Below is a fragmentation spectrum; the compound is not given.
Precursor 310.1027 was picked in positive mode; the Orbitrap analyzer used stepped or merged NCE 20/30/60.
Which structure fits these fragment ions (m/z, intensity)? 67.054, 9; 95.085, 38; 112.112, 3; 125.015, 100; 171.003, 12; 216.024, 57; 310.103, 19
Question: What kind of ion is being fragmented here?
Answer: [M+H]+
Question: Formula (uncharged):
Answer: C16H20ClNOS
Question: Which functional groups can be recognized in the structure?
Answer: amide; thioether; benzene ring; aryl chloride
Question: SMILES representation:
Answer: O=C(CSCc1ccccc1Cl)NC1CC2CCC1C2
